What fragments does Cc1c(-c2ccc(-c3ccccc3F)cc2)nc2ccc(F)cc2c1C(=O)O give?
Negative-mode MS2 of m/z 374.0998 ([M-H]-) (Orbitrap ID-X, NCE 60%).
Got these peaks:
strong (>30%): 328.0930 [C22H12F2N-] 310.1028 [C22H13FN-]
medium (5-30%): 315.0855 308.0871 [C22H11FN-]
weak (<5%): 330.1088 [C22H14F2N-]
